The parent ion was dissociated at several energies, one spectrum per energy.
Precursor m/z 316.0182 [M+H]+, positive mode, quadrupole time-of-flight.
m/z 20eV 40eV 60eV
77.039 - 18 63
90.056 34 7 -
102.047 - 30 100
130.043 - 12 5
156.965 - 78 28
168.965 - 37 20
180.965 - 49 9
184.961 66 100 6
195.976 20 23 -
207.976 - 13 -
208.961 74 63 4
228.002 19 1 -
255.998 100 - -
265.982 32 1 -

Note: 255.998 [C10H11BrNO2+] is the top peak at low CE, replaced by 102.047 [C8H6+] once the energy is high.
fragments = 265.982 C11H9BrNO2+, 255.998 C10H11BrNO2+, 228.002 C9H11BrNO+, 208.961 C9H6BrO+, 207.976 C9H7BrN+, 195.976 C8H7BrN+, 180.965 C8H6Br+, 168.965 C7H6Br+
formula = C12H14BrNO4
smiles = COCC(=O)NC(CC(=O)O)c1cccc(Br)c1
